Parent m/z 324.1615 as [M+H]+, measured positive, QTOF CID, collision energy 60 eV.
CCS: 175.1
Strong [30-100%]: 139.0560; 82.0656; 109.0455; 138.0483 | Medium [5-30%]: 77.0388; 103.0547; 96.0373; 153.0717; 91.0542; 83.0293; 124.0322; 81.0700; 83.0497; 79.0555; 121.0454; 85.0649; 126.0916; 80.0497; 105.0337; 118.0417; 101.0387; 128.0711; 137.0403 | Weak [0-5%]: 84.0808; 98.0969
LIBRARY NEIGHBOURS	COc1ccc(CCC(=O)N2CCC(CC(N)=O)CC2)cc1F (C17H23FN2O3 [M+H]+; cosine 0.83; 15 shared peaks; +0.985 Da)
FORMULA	C17H22FNO4
PRECURSOR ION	C17H23FNO4+
FRAGMENTS	139.0560 C8H8FO+, 138.0483 C8H7FO+, 109.0455 C7H6F+, 82.0656 C5H8N+, 77.0388 C6H5+
DIAGNOSTIC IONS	109.0455 = fluorobenzyl; 91.0542 = benzyl/tropylium; 77.0388 = phenyl
SMILES	COc1cccc(CCC(=O)N2CCC(CC(=O)O)CC2)c1F
